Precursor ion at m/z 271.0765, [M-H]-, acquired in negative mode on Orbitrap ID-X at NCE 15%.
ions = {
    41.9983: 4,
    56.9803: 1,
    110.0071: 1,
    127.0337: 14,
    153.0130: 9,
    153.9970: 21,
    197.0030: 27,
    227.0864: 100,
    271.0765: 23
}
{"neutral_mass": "272.0831", "formula": "C11H16N2O4S", "groups": "carboxylic acid; carbamate; thiazole", "smiles": "CC(C)(C)OC(=O)NCCc1nc(C(=O)O)cs1"}
